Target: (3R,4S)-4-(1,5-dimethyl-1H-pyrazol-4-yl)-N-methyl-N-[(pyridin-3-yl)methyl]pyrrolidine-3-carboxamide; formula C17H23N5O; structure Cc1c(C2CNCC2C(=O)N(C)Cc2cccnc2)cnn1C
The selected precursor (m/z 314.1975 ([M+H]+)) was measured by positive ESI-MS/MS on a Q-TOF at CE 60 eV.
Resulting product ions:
150.1028; 0.079,
148.0635; 0.036,
138.1032; 0.137,
135.0921; 0.073,
133.0762; 0.033,
123.0923; 0.237,
121.0763; 0.186,
109.0765; 1.000,
108.0813; 0.029,
107.0605; 0.077,
106.0663; 0.034,
97.0767; 0.041,
95.0607; 0.068,
94.0655; 0.312,
92.0500; 0.272,
82.0662; 0.033,
80.0502; 0.168
CCS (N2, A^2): 176.2
